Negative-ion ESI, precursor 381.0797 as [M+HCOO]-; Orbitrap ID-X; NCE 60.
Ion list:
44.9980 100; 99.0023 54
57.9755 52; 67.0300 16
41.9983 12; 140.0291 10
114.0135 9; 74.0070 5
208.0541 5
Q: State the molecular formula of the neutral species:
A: C15H17ClN4OS
Q: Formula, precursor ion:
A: C16H18ClN4O3S-
Q: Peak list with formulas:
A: 208.0541 C11H11ClNO-, 140.0291 C5H6N3S-, 114.0135 C3H4N3S-, 99.0023 C3H3N2S-, 67.0300 C3H3N2-, 41.9983 CNO-
Q: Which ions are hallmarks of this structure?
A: 41.9983 = cyanate
Q: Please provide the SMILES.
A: Cc1nnc(N2CC(NC(=O)CCc3cccc(Cl)c3)C2)s1
